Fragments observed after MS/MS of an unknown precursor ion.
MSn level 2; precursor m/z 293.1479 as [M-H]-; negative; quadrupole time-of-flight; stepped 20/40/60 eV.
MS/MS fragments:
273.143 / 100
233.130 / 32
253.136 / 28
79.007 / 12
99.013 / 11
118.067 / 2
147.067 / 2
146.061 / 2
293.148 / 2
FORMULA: C13H21F3N2O2
SMILES: O=C(CCC(F)(F)F)NC1CCCC1N1CCC(O)C1
